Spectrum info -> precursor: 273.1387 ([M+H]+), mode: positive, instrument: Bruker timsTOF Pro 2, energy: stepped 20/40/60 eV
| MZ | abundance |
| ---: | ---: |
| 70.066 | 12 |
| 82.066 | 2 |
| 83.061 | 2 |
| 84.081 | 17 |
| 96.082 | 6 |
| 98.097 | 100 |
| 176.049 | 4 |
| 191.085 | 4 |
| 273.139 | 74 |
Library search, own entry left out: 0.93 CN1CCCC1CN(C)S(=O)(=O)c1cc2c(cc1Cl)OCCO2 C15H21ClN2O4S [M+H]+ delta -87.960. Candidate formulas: C11H20N4O2S (+2.7 ppm), C18H21Cl (-6.4 ppm), C8H18F2N4O4 (+6.7 ppm); 17 CHNOPSFCl formulas within 10 ppm. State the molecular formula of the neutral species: C11H20N4O2S. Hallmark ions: 84.081 = tetrahydropyridinium (piperidine type). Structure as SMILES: n1(C)cnc(S(=O)(=O)N(C)C2CCCN(C)C2)c1.
